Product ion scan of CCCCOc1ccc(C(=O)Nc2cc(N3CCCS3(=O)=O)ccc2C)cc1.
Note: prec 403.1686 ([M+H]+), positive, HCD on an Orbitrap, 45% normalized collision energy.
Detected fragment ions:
Abundant (30-100%):
121.028, 177.091
Less abundant (5-30%):
95.049, 161.071, 227.085
Low abundance (0-5%):
253.064
